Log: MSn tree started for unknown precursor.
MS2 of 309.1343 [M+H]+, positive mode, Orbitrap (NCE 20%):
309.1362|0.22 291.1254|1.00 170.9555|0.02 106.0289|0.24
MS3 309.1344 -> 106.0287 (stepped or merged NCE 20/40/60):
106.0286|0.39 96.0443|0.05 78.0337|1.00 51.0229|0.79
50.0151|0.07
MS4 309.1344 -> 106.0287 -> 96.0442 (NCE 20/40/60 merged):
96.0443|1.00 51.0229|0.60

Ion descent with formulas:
C17H17N4O2+ -(C11H13N3O)-> C6H4NO+
{"formula": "C17H16N4O2", "smiles": "Cc1c(NC(=O)c2cccnc2)c(=O)n(-c2ccccc2)n1C", "name": "nifenazone"}
